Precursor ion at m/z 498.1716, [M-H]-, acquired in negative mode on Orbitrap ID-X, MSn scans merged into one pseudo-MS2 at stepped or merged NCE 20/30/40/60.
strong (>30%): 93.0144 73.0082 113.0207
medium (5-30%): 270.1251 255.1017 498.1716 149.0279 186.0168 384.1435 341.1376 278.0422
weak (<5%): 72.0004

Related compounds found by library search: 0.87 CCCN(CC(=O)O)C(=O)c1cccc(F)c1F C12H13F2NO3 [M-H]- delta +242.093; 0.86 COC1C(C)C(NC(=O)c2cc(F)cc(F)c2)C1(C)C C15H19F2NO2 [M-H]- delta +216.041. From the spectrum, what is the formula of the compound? C27H27F2NO6. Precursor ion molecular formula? C27H26F2NO6-. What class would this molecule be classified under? Organic acids and derivatives > Carboxylic acids and derivatives > Amino acids, peptides, and analogues. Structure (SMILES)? CCOCc1cc(OC)c(-c2ccc(CC(NC(=O)c3c(F)cccc3F)C(=O)O)cc2)c(OC)c1. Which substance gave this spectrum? Firategrast.
